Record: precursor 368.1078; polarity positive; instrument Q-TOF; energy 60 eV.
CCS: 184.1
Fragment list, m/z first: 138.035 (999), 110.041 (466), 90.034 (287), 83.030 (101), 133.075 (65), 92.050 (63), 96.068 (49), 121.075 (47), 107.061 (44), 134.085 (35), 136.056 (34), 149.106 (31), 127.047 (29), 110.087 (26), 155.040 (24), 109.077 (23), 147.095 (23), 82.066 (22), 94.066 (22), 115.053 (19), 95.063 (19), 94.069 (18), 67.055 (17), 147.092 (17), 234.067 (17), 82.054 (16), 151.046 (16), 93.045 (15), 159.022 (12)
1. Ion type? [M+H]+
2. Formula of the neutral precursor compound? C16H18FN3O4S
3. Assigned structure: CCc1nc(S(=O)(=O)Nc2ccc(C(=O)O)cc2F)cn1CC1CC1
